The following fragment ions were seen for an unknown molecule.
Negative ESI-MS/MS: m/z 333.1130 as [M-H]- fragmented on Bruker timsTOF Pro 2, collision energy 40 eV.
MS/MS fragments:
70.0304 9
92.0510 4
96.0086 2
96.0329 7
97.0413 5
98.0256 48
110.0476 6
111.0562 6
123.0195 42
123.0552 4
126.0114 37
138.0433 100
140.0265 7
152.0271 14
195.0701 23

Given [M-H]-, one obtains M = 333.1130 + 1.0073 = 334.1203 Da.
With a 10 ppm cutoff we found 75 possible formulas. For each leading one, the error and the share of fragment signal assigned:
C11H16F2N6O4 +0.5 ppm, 100%
C16H19ClN4O2 +1.9 ppm, 100%
C15H19N4O3P +2.4 ppm, 100%
On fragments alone C16H19ClN4O2 and C11H16F2N6O4 are a draw. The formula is C16H19ClN4O2 (+1.9 ppm, RDBE 9).
So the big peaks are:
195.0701 C10H12ClN2-, loss of C6H6N2O2
152.0271 C8H7ClN-, loss of C8H11N3O2
140.0265 C7H7ClN-, loss of C9H11N3O2
126.0114 C6H5ClN-, loss of C10H13N3O2
123.0195 C5H3N2O2-, loss of C11H15ClN2
111.0562 C5H7N2O-, loss of C11H11ClN2O
97.0413 C4H5N2O-, loss of C12H13ClN2O
92.0510 C6H6N-, loss of C10H12ClN3O2
70.0304 C3H4NO-, loss of C13H14ClN3O
Bond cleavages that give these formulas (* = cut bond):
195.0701 *N1CCN(c2cccc(Cl)c2)CC1
126.0114 *N(*)c1cccc(Cl)c1
111.0562 *Nc1c(C)noc1C
This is 4-(3-chlorophenyl)-N-(3,5-dimethyl-1,2-oxazol-4-yl)piperazine-1-carboxamide (C16H19ClN4O2): Cc1noc(C)c1NC(=O)N1CCN(c2cccc(Cl)c2)CC1
